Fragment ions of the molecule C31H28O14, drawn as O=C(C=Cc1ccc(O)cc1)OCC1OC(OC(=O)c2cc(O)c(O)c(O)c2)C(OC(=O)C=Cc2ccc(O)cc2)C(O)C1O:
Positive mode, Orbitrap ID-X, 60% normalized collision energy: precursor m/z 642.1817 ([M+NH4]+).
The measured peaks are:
dominant [>30%]	119.049,147.044,153.018
intermediate [5-30%]	91.054,143.034
minor [<5%]	65.038,79.018
